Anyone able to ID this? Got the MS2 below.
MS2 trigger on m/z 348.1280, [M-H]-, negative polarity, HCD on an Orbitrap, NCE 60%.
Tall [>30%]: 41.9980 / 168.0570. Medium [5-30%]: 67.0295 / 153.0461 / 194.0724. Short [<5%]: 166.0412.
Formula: C16H17F2N5O2
Smiles: Cc1cc(C(=O)N2CCN(c3nc(C)c(F)c(=O)[nH]3)CC2)ncc1F
